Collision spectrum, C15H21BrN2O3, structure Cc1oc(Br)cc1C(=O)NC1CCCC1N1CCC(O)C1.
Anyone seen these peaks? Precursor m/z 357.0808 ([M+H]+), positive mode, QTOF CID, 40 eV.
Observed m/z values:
large: 186.9393 [C6H4BrO2+] 203.9658 [C6H7BrNO2+] 270.0122 [C11H13BrNO2+]. medium: 124.0396 [C6H6NO2+]. small: 125.0474 [C6H7NO2+] 154.1239 [C9H16NO+] 160.9617 [C5H6BrO+].
CCS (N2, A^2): 178.2
